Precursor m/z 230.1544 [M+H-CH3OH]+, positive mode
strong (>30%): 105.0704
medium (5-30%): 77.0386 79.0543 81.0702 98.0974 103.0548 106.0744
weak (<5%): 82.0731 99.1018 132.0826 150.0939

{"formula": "C16H23NO2", "diagnostic_ions": "77.0386 = phenyl", "smiles": "COC1CCCCC1NC(=O)C(C)c1ccccc1", "name": "N-(2-methoxycyclohexyl)-2-phenylpropanamide", "instrument": "Bruker timsTOF Pro 2", "collision_energy": "40 eV", "ccs": "152.2"}
